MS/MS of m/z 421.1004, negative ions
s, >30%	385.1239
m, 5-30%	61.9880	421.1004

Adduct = [M+Cl]-
Neutral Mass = 386.1310
Candidate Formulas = C20H20ClFN4O (+0.1 ppm), C15H25F3N2O2S2 (+0.1 ppm), C11H22F4N2O8 (-0.6 ppm), C23H21F3S (-1.6 ppm); 71 CHNOPSFCl formulas within 5 ppm
Formula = C20H20ClFN4O
Rdbe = 12
Smiles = CC(NC(=O)C1CCN(c2ccc(C#N)cn2)CC1)c1ccc(Cl)c(F)c1
Instrument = Orbitrap ID-X
Collision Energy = NCE 20
